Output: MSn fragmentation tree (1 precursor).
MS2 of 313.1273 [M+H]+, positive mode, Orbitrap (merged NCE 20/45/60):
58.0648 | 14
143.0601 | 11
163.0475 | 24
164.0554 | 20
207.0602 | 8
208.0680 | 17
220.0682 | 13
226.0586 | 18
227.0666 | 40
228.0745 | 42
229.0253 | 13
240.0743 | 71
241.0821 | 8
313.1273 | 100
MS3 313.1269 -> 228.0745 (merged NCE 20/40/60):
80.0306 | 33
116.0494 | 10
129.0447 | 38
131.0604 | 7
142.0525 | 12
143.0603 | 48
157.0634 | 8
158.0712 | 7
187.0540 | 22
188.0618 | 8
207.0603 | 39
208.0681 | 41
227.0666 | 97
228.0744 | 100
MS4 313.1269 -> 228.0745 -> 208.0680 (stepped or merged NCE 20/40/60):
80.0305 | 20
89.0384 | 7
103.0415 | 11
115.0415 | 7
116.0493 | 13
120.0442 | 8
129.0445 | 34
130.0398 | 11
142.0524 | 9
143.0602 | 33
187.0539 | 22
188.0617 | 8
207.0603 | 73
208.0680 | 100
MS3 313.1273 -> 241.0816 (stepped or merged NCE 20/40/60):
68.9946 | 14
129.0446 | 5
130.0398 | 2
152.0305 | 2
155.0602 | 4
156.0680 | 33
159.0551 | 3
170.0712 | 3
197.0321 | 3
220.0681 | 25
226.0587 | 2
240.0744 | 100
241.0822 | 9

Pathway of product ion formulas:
C14H16F3N4O+ -(C4H7NO)-> C10H9F3N3+ -(FH)-> C10H8F2N3+
C14H16F3N4O+ -(C3H6NO)-> C11H10F3N3+
{"formula": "C14H15F3N4O", "smiles": "CCNC(=O)CN(C)c1nc(C(F)(F)F)nc2ccccc12"}
